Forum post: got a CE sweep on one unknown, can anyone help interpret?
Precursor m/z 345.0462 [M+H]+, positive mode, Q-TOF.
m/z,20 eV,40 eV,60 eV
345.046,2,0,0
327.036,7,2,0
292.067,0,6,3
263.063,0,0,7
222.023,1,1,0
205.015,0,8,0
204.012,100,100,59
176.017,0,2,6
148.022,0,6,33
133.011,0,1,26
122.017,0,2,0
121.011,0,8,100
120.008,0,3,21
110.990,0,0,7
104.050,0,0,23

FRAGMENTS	204.012 C10H6NO2S+, 148.022 C8H6NS+, 120.008 C6H2NO2+, 104.050 C7H6N+
FORMULA	C17H13ClN2O2S
SMILES	Cc1cc(Cl)ccc1NC(=O)c1ccc(-c2cccs2)[nH]c1=O
NAME	N-(4-chloro-2-methylphenyl)-2-oxo-6-(thiophen-2-yl)-1,2-dihydropyridine-3-carboxamide
